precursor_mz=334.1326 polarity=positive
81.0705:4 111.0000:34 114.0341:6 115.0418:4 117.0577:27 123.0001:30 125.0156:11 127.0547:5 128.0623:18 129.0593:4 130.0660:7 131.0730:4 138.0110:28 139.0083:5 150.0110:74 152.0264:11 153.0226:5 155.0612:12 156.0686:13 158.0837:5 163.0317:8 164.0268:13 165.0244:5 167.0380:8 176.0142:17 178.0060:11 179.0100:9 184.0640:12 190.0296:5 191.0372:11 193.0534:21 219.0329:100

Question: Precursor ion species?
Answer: [M+H]+
Question: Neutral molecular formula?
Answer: C17H20ClN3O2
Question: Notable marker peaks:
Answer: 125.0156 = chlorobenzyl
Question: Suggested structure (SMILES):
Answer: Cc1nn(-c2ccc(Cl)cc2)cc1C(=O)NC1(C)CCOCC1
Question: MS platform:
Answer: Bruker timsTOF Pro 2
Question: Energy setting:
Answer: 60 eV
